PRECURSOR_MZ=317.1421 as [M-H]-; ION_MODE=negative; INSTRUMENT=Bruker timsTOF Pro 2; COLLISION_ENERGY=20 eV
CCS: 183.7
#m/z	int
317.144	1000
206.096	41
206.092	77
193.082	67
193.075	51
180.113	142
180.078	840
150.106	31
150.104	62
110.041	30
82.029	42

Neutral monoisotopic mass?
318.1492
Product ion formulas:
206.092 C10H12N3O2-, 180.113 C9H14N3O-, 180.078 C8H10N3O2-, 150.104 C8H12N3-, 82.029 C4H4NO-
What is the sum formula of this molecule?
C16H19FN4O2
Q: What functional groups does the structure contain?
lactam, secondary amine, urea, benzene ring, piperidine, piperazine, pyrrolidine
Write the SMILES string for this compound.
c1(F)cccc(N2CCN(C(=O)NC3C4CNCC43)CC2=O)c1
